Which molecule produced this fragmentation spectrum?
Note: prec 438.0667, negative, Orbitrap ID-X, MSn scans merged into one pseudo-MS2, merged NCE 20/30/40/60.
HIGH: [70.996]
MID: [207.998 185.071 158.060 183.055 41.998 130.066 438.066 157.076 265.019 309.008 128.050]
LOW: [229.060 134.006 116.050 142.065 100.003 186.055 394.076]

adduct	[M-H]-
diagnostic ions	41.998 = cyanate
formula	C22H18ClN3O3S
smiles	Cc1nc(-c2ccccc2Cl)sc1C(=O)NC(Cc1c[nH]c2ccccc12)C(=O)O
